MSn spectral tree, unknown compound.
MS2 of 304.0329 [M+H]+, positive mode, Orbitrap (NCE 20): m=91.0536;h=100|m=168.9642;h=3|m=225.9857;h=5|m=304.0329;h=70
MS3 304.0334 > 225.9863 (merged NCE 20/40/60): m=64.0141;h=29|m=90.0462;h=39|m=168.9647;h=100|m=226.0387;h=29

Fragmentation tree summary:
C15H15BrNO+ -(C6H6)-> C9H9BrNO+
Provide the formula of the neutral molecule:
C15H14BrNO
Identify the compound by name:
N-benzyl-2-(2-bromophenyl)acetamide
Canonical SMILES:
O=C(Cc1ccccc1Br)NCc1ccccc1
